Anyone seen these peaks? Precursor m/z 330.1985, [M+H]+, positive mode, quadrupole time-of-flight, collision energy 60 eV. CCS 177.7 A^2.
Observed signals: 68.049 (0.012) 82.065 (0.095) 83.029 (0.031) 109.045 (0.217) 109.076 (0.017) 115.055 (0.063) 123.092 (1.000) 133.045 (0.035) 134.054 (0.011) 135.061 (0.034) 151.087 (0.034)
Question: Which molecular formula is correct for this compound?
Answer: C19H24FN3O
Question: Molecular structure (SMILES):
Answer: Cc1nn(C)c(C)c1CC(=O)NCC1(c2ccc(F)cc2)CCC1
Question: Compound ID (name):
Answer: N-{[1-(4-fluorophenyl)cyclobutyl]methyl}-2-(1,3,5-trimethyl-1H-pyrazol-4-yl)acetamide
